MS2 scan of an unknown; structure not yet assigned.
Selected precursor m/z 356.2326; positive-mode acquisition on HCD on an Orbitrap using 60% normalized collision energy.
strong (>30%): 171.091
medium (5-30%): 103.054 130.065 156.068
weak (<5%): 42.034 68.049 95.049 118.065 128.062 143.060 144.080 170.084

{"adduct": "[M+H]+", "formula": "C21H29N3O2", "groups": "alcohol; secondary amine; benzene ring; pyrazole", "name": "2-({[(3-methyl-1-phenyl-1H-pyrazol-4-yl)methyl]amino}methyl)-8-oxaspiro[4.5]decan-1-ol", "smiles": "Cc1nn(-c2ccccc2)cc1CNCC1CCC2(CCOCC2)C1O"}
